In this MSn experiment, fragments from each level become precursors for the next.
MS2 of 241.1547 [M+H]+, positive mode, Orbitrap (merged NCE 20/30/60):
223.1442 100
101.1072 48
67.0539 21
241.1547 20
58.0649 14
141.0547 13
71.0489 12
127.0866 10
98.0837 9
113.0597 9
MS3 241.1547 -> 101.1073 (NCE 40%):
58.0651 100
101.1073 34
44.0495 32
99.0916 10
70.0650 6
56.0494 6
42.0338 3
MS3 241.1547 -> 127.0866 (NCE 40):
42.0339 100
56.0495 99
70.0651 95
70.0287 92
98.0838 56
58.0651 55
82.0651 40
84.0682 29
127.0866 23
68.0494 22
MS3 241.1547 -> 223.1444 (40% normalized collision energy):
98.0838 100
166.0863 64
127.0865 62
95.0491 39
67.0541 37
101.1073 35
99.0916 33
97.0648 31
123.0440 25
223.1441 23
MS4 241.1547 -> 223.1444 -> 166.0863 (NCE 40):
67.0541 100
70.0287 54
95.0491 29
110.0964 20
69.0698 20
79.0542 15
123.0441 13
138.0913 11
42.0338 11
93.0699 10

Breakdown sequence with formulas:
C12H21N2O3+ -(C7H8O3)-> C5H13N2+
C12H21N2O3+ -(C6H10O2)-> C6H11N2O+
C12H21N2O3+ -(H2O)-> C12H19N2O2+ -(C3H7N)-> C9H12NO2+
Anyone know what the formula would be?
C12H20N2O3
Propose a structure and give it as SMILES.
CN1CCN(C(=O)C2C(C(=O)O)C2(C)C)CC1
